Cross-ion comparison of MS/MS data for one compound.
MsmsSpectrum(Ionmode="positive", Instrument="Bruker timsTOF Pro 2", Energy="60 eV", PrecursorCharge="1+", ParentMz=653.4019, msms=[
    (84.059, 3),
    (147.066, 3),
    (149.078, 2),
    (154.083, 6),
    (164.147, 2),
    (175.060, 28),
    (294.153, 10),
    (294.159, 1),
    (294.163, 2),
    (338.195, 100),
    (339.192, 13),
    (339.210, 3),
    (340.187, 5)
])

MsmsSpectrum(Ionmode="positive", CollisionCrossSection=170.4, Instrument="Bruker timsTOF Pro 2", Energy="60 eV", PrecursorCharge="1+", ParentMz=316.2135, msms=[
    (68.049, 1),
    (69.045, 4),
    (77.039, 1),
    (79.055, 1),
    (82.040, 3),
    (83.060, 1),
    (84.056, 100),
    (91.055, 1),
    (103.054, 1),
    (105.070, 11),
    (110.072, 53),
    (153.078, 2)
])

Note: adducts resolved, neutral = 315.2063 from 653.4019 as [2M+Na]+, 315.2062 from 316.2135 as [M+H]+.
Formula: C17H25N5O
Fragments: from the [M+H]+ precursor, 110.072 C5H8N3+; 84.056 C3H6N3+; 69.045 C3H5N2+
Smiles: Cc1ccccc1C(C)(C)CNC(=O)NC(C)c1nncn1C
